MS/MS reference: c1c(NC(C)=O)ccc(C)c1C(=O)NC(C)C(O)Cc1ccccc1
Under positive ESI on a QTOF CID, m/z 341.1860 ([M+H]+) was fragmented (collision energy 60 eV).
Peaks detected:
> 30 %: 106.0656 [C7H8N+]
5–30 %: 77.0390 [C6H5+] / 79.0548 [C6H7+] / 91.0543 [C7H7+] / 107.0499 / 148.0763 [C9H10NO+]
≤ 5 %: 89.0396 [C7H5+] / 120.0814 [C8H10N+] / 131.0858 [C10H11+] / 176.0690
